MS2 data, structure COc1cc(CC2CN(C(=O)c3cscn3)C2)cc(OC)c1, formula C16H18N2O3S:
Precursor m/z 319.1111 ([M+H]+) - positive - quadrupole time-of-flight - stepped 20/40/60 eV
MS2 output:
<MZ>191.107 111.986 114.001 161.060 176.084 160.089 319.112 145.065</MZ>
<relInt>100 37 18 16 16 14 10 9</relInt>
<ion>"C12H15O2+" "C4H2NOS+" "C4H4NOS+" "C10H9O2+" "C11H12O2+" "C11H12O+" "C16H19N2O3S+" "C10H9O+"</ion>
Collision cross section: 168.0
